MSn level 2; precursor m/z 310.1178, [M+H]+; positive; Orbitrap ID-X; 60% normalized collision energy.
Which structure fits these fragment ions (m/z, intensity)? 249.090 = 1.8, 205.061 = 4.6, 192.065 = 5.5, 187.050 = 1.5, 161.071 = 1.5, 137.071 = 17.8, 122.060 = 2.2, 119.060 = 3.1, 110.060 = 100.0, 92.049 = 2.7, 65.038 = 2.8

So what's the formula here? C17H15N3O3. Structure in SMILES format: COc1ccc(NC(=O)c2cnc3c(C)cccn3c2=O)cc1. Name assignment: N-(4-methoxyphenyl)-9-methyl-4-oxo-4H-pyrido[1,2-a]pyrimidine-3-carboxamide.
